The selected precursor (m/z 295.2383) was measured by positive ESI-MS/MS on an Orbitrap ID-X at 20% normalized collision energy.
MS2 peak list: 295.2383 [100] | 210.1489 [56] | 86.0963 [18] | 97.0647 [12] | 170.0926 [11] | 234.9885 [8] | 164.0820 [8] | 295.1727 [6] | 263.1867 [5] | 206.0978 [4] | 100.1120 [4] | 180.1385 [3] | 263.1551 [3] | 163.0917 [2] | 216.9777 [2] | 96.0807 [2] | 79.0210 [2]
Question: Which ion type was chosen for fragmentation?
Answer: [M+H]+
Question: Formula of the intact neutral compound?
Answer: C17H30N2O2
Question: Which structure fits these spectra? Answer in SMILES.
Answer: CC1(C)CC1C(=O)NCC1(N2CCCCC2)CCOCC1
